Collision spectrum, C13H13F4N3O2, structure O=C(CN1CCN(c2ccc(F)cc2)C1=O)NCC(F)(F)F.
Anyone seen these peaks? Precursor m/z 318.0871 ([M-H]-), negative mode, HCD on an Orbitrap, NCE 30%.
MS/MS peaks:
{68.9955 | 4.1 CF3-; 82.0292 | 28.5 C4H4NO-; 103.9945 | 6.7 C3F2NO-; 110.0404 | 8.5 C6H5FN-; 124.0008 | 21.4 C3HF3NO-; 131.0421 | 4.3 C5H5F2N2-; 151.0484 | 6.5 C5H6F3N2-; 161.0159 | 21.8; 161.0522 | 51.1; 179.0616 | 28.5; 180.0143 | 35.4; 181.0220 | 76.4; 181.0585 | 41.2; 187.0313 | 16.0 C10H4FN2O-; 193.0772 | 100.0; 207.0376 | 54.4; 219.0564 | 8.6 C11H8FN2O2-; 278.0731 | 7.4 C13H10F2N3O2-; 298.0800 | 17.7 C13H11F3N3O2-; 318.0860 | 71.1 C13H12F4N3O2-}
